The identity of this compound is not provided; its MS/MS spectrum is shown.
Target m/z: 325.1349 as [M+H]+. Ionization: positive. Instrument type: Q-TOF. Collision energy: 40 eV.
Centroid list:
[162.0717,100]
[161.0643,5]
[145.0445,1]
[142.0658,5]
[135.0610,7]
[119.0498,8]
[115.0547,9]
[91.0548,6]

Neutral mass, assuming [M+H]+: 325.1349 - 1.0073 = 324.1276 Da.
Formula: C19H17FN2O2, +0.7 ppm, RDBE 12 (one of 48 candidates at 10 ppm).
Annotated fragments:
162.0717 C10H9FN+, loss of C9H9NO2
161.0643 C10H8FN+, loss of C9H10NO2
115.0547 C9H7+, loss of C10H11FN2O2
91.0548 C7H7+, loss of C12H11FN2O2; benzyl/tropylium
Everything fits N-[2-(6-fluoro-1H-indol-3-yl)ethyl]-2,3-dihydro-1-benzofuran-3-carboxamide, C19H17FN2O2, SMILES O=C(NCCc1c[nH]c2cc(F)ccc12)C1COc2ccccc21.
